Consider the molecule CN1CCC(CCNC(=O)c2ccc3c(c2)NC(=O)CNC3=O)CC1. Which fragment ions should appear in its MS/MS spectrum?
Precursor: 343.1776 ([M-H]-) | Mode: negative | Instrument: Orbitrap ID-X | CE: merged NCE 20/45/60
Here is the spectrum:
343.177 100 C18H23N4O3-
315.182 3 C17H23N4O2-
260.176 32 C15H22N3O-
175.051 19 C9H7N2O2-
92.050 10 C6H6N-
81.993 18 C3NO2-
53.998 6 C2NO-
41.998 11 CNO-
